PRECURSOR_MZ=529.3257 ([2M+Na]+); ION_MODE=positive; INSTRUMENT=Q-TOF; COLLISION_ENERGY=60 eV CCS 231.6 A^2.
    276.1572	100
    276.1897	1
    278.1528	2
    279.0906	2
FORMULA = C14H23NO3
